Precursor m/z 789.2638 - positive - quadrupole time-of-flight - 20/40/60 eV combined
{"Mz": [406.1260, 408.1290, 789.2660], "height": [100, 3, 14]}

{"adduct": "[2M+Na]+", "neutral_mass": "383.1369", "formula": "C17H17F4N5O", "fragments": "406.1260 C17H17F4N5NaO+"}
